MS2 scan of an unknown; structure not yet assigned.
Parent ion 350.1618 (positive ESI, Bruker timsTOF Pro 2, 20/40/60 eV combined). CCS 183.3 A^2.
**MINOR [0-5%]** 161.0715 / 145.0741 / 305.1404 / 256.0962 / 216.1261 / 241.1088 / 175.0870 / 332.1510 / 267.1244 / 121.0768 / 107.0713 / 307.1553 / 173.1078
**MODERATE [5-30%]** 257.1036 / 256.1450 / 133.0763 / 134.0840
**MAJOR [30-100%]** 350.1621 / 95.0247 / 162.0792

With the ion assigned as [M+H]+, the free molecule has mass 350.1618 - 1.0073 = 349.1545.
Q: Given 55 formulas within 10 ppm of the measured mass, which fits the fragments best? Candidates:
C16H20FN5O3 -1.4 ppm, 96%
C10H21FN9O2P +1.5 ppm, 96%
C19H19N5O2 +1.9 ppm, 96%
C14H19F4N5O +5.6 ppm, 94%
Rather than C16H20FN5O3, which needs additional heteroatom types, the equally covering C19H19N5O2 is selected (+1.9 ppm, RDBE 13).
Observed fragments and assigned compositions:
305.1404 C18H17N4O+, loss of formamide (or NH3 + CO) (CH3NO)
257.1036 C13H13N4O2+, loss of C6H7N
256.1450 C15H18N3O+, loss of C4H2N2O
161.0715 C9H9N2O+, loss of C10H11N3O
134.0840 C8H10N2+, loss of C11H10N3O2
133.0763 C8H9N2+, loss of C11H11N3O2
95.0247 C4H3N2O+, loss of C15H17N3O
Observed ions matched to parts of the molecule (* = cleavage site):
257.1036 *N1C(=O)CCc2cc(NC(=O)c3cn[nH]c3)ccc21
256.1450 *Nc1ccc2c(c1)CCC(=O)N2CC1(CC#N)CC1
161.0715 *Nc1ccc2c(c1)CCC(=O)N2*
95.0247 *C(=O)c1cn[nH]c1
Correct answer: N#CCC1(CN2C(=O)CCc3cc(NC(=O)c4cn[nH]c4)ccc32)CC1 with formula C19H19N5O2
